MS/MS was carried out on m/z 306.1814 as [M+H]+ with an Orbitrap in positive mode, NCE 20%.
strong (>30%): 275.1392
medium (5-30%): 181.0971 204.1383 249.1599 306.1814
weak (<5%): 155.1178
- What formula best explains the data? C16H23N3O3
- What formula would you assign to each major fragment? 275.1392 C15H19N2O3+, 249.1599 C14H21N2O2+, 204.1383 C13H18NO+, 181.0971 C9H13N2O2+
- What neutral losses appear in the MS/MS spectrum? CH5N (methylamine) to 275.1392
- Resolved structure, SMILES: CNC(=O)NC(=O)CN1CCC(COc2ccccc2)CC1
